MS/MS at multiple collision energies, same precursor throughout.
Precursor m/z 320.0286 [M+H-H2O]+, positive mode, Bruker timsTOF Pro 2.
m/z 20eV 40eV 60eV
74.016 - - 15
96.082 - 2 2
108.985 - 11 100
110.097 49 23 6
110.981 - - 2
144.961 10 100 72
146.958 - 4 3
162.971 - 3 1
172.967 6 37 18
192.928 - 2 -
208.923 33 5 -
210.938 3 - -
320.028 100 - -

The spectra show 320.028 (C13H16Cl2NO2S+) as the strongest signal at low energy, with 108.985 (C6H2Cl+) taking its place at high energy.
1. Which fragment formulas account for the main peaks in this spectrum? 208.923 C6H3Cl2O2S+; 144.961 C6H3Cl2+; 110.097 C7H12N+; 108.985 C6H2Cl+; 74.016 C6H2+
2. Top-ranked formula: C13H17Cl2NO3S
3. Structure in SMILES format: CC(C)(O)C1CCCN1S(=O)(=O)c1ccc(Cl)c(Cl)c1
4. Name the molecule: 2-[1-(3,4-dichlorobenzenesulfonyl)pyrrolidin-2-yl]propan-2-ol
